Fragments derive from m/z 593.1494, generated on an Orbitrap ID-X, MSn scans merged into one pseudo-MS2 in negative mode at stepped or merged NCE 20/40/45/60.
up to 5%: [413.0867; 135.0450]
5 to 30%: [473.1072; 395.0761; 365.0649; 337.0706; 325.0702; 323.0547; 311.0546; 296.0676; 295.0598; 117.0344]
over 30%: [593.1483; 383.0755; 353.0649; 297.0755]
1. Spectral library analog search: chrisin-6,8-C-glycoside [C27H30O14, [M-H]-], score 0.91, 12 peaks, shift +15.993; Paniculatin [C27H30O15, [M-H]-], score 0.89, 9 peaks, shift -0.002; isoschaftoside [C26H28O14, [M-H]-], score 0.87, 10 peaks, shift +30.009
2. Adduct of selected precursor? [M-H]-
3. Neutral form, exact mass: 594.1585
4. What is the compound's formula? C27H30O15
5. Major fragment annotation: 383.0755 C20H15O8-; 353.0649 C19H13O7-; 297.0755 C17H13O5-
6. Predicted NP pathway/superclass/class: Shikimates and Phenylpropanoids > Flavonoids
7. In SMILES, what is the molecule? O=c1cc(-c2ccc(O)cc2)oc2c(C3OC(CO)C(O)C(O)C3O)c(O)c(C3OC(CO)C(O)C(O)C3O)c(O)c12
8. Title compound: Vicenin 2
9. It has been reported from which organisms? Passiflora incarnata, Citrus reticulata, among others
